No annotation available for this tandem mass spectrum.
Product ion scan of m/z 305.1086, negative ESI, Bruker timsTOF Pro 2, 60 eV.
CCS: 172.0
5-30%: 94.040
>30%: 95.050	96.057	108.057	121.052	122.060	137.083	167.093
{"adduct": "[M-H]-", "neutral_mass": "306.1150", "precursor_ion": "C14H17N4O2S-", "fragments": "167.093 C7H11N4O-; 137.083 C6H9N4-; 122.060 C7H8NO-; 121.052 C5H5N4-; 108.057 C5H6N3-; 96.057 C4H6N3-; 95.050 C6H7O-; 94.040 C4H4N3-", "formula": "C14H18N4O2S", "rdbe": "8", "groups": "amide, morpholine, thiophene", "name": "1-[2-(3-methyl-1H-1,2,4-triazol-5-yl)morpholin-4-yl]-3-(thiophen-2-yl)propan-1-one", "smiles": "Cc1n[nH]c(C2CN(C(=O)CCc3cccs3)CCO2)n1"}
